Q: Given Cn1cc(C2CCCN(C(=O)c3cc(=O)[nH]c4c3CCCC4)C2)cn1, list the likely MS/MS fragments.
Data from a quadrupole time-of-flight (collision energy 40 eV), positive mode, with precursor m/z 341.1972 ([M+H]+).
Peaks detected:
{"ions": [[176.072, 100], [148.077, 25], [341.198, 18], [120.082, 13], [130.066, 4], [95.061, 4], [164.119, 2], [150.093, 2], [149.108, 2]]}
Collision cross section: 177.8
